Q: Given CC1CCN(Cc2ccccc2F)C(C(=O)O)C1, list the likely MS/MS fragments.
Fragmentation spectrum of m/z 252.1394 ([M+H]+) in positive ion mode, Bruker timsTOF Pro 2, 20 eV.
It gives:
strong (>30%): 252.1400 109.0451 206.1343
medium (5-30%): 142.0868
weak (<5%): 98.0967 96.0812
Ion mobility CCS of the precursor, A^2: 152.9
